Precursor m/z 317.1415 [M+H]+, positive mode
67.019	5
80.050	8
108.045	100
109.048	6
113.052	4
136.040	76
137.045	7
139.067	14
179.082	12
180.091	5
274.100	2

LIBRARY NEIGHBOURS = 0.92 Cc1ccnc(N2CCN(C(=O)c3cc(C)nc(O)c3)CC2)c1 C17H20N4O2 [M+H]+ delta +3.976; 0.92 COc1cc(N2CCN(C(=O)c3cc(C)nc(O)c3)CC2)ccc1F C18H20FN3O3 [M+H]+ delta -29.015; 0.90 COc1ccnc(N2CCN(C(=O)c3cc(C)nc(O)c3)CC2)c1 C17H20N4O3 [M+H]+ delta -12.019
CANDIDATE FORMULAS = C18H21ClN2O (-0.1 ppm), C16H17FN4O2 (+2.1 ppm), C9H25N4O4PS (+2.6 ppm), C9H14F2N10O (+7.0 ppm), C11H26ClN2O4P (+7.4 ppm); 47 CHNOPSFCl formulas within 10 ppm
FORMULA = C16H17FN4O2
FRAGMENTS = 179.082 C9H11N2O2+; 139.067 C7H8FN2+; 136.040 C7H6NO2+; 113.052 C5H6FN2+; 108.045 C6H6NO+
GROUPS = amide; pyridine; piperazine; aryl fluoride
SMILES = Cc1cc(C(=O)N2CCN(c3ncccc3F)CC2)cc(O)n1
INSTRUMENT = Bruker timsTOF Pro 2
COLLISION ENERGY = 40 eV
CCS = 172.7
